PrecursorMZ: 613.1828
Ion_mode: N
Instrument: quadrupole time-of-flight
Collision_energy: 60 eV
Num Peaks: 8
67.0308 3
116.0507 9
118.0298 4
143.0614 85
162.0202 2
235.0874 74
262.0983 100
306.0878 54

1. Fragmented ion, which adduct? [2M-H]-
2. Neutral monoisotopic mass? 307.0957
3. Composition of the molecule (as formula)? C17H13N3O3
4. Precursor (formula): C34H25N6O6-
5. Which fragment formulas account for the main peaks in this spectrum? 306.0878 C17H12N3O3-, 262.0983 C16H12N3O-, 143.0614 C9H7N2-
6. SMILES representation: c1ccc(C(=O)O)cc1NC(=O)c1cccc(-n2cccn2)c1
